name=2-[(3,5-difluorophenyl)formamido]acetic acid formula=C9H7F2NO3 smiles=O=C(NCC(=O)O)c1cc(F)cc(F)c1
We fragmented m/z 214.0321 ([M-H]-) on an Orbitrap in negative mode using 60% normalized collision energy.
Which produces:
+++ (> 30 %) at m/z 93.014 [C6H2F-].
++ (5–30 %) at m/z 73.008 [C6H-], 113.020 [C6H3F2-].
